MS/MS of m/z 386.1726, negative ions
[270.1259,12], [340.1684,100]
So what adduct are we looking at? [M+HCOO]-
Possible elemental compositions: C19H23N3O3 (+1.3 ppm), C14H26F3N3OS (-1.4 ppm), C9H21F2N9O3 (+2.5 ppm), C16H27ClF3NO (+3.1 ppm), C14H24ClN7O (+3.8 ppm); 19 CHNOPSFCl formulas within 5 ppm
From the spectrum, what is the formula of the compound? C19H23N3O3
Product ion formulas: 340.1684 C19H22N3O3-; 270.1259 C15H16N3O2-
What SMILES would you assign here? CCCC(=O)N1CCCC(C(=O)Nc2cccc3c(=O)[nH]ccc23)C1
Which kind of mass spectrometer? Orbitrap ID-X
Which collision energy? 20% (normalized)
